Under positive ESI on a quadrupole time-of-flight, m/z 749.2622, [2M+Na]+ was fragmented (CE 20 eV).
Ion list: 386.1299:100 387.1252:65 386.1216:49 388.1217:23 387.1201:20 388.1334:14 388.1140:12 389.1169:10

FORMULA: C18H22ClN3O3
